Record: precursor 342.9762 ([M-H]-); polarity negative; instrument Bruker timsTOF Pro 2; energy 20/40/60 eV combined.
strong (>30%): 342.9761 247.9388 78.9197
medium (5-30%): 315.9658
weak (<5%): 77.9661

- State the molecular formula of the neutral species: C12H13BrN2O3S
- What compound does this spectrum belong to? 2-bromo-N-(3,4-dimethyl-1,2-oxazol-5-yl)-4-methylbenzene-1-sulfonamide
- Structure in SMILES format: Cc1ccc(S(=O)(=O)Nc2onc(C)c2C)c(Br)c1
